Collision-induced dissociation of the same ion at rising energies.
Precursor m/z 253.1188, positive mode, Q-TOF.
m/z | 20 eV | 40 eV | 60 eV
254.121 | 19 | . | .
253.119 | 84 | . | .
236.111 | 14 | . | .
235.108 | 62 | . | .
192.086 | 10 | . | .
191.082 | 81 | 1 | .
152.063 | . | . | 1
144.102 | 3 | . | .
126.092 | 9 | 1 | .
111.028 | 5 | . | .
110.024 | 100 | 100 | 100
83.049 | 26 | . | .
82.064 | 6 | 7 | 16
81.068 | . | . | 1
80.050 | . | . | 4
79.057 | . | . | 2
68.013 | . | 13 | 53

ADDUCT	[M+H]+
FRAGMENTS	235.108 C12H15N2O3+; 191.082 C10H11N2O2+; 110.024 C5H4NO2+; 83.049 C5H7O+; 82.064 C5H8N+; 68.013 C3H2NO+
FORMULA	C12H16N2O4
SMILES	Cc1ocnc1C(=O)N1CCC(CC(=O)O)CC1
